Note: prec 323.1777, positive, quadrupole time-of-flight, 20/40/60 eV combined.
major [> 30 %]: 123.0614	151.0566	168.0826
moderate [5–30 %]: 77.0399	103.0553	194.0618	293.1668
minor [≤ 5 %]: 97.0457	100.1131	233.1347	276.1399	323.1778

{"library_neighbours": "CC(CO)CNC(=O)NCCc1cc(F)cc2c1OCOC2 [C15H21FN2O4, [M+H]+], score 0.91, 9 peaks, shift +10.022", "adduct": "[M+H]+", "formula": "C17H23FN2O3", "fragments": "293.1668 C16H22FN2O2+; 194.0618 C10H9FNO2+; 168.0826 C9H11FNO+; 151.0566 C9H8FO+; 123.0614 C8H8F+", "smiles": "C(=O)(NCCc1cc(F)cc2c1OCOC2)NC(CC)CC=C"}
